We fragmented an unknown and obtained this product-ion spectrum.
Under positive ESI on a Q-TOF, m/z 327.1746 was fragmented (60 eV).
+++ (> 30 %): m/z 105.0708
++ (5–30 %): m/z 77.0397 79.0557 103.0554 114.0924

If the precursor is [M+H]+, then M = 327.1746 - 1.0073 = 326.1673 Da.
Elemental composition C16H26N2O3S (+2.8 ppm, RDBE 5), picked from 37 formulas within 10 ppm.
Which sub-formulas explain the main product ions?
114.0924 C6H12NO+, loss of C10H15NO2S
105.0708 C8H9+, loss of C8H18N2O3S
103.0554 C8H7+, loss of C8H20N2O3S
79.0557 C6H7+, loss of C10H20N2O3S
77.0397 C6H5+, loss of C10H22N2O3S; phenyl
Structural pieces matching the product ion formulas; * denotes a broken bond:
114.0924 *CN1CCC(O)CC1
105.0708 *Cc1cccc(C)c1
103.0554 *Cc1cccc(C)c1
79.0557 *c1cccc(*)c1
Which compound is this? N-[3-(4-hydroxypiperidin-1-yl)propyl]-1-(3-methylphenyl)methanesulfonamide, C16H26N2O3S, SMILES Cc1cccc(CS(=O)(=O)NCCCN2CCC(O)CC2)c1.
